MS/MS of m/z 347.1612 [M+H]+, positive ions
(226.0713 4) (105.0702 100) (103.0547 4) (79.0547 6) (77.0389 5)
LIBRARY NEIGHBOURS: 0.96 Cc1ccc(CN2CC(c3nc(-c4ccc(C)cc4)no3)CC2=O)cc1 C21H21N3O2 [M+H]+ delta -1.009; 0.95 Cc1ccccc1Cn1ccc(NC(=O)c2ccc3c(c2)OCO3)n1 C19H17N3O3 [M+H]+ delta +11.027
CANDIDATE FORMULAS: C18H22N2O5 (+3.0 ppm), C19H23FN2OS (+7.0 ppm), C11H19FN8O4 (+7.5 ppm), C15H24ClFN4O2 (-9.4 ppm); 63 CHNOPSFCl formulas within 10 ppm
FORMULA: C18H22N2O5
FRAGMENTS: 105.0702 C8H9+, 79.0547 C6H7+, 77.0389 C6H5+
SMILES: Cc1ccc(CN2CC(C(=O)N3CCOC(C(=O)O)C3)CC2=O)cc1
INSTRUMENT: Bruker timsTOF Pro 2
COLLISION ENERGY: 40 eV
CCS: 181.2
